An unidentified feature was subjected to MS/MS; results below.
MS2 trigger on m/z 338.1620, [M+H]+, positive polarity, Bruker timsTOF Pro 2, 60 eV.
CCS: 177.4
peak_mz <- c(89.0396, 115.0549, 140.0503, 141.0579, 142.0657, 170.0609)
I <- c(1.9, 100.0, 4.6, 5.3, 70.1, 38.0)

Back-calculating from [M+H]+, 338.1620 - 1.0073 yields a neutral mass of 337.1547 Da.
Elemental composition C18H19N5O2 (+2.5 ppm, RDBE 12), picked from 37 formulas within 10 ppm.
Major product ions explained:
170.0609 C11H8NO+, loss of C7H12N4O
142.0657 C10H8N+, loss of C8H12N4O2
141.0579 C10H7N+, loss of C8H13N4O2
140.0503 C10H6N+, loss of C8H14N4O2
The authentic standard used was 8-[(2S,4R)-4-methoxy-2-(1H-1,2,4-triazol-5-yl)pyrrolidine-1-carbonyl]-2-methylquinoline, C18H19N5O2, SMILES c1(C)ccc2cccc(C(=O)N3CC(OC)CC3c3ncn[nH]3)c2n1.
